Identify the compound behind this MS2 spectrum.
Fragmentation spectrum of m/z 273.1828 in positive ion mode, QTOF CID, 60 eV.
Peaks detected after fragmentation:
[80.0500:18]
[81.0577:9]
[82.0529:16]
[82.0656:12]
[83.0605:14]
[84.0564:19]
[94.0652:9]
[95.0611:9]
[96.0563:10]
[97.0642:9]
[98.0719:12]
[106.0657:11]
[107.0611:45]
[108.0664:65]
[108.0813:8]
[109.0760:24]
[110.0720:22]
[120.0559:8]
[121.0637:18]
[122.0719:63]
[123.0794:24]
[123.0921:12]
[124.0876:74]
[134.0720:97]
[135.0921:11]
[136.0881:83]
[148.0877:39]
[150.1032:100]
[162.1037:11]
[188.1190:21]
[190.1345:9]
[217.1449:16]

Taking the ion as [M+H]+, the neutral mass is 273.1828 - 1.0073 = 272.1755 Da.
Mass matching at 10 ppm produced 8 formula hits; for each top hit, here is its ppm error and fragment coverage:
C11H21FN6O -2.1 ppm, 72%
C14H20N6 +2.1 ppm, 93%
C13H24N2O4 +7.0 ppm, 67%
C18H24O2 -7.7 ppm, 63%
Formula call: C14H20N6 | +2.1 ppm | RDBE 8
Annotated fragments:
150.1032 C8H12N3+, loss of C6H9N3
148.0877 C8H10N3+, loss of C6H11N3
136.0881 C7H10N3+, loss of C7H11N3
134.0720 C7H8N3+, loss of C7H13N3
124.0876 C6H10N3+, loss of C8H11N3
123.0794 C6H9N3+, loss of C8H12N3
122.0719 C6H8N3+, loss of C8H13N3
109.0760 C6H9N2+, loss of C8H12N4
107.0611 C6H7N2+, loss of C8H14N4
Cleavage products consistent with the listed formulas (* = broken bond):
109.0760 *c1cc(C)nc(C)n1
107.0611 *c1cc(C)nc(C)n1
Output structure Cc1cc(N2CCC(c3nncn3C)CC2)nc(C)n1, formula C14H20N6.
